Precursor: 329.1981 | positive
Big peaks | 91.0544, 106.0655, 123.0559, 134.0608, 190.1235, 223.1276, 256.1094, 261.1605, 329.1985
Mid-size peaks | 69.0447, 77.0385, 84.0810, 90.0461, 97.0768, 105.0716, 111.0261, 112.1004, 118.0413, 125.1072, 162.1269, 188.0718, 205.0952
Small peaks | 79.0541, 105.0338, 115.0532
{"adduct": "[M+H]+", "formula": "C18H24N4O2", "fragments": "261.1605 C15H21N2O2+; 123.0559 C6H7N2O+; 106.0655 C7H8N+", "smiles": "CCC(C)NC(=O)c1ccc(CNC(=O)CCn2cccn2)cc1", "instrument": "Bruker timsTOF Pro 2", "collision_energy": "stepped 20/40/60 eV", "ccs": "183.7"}
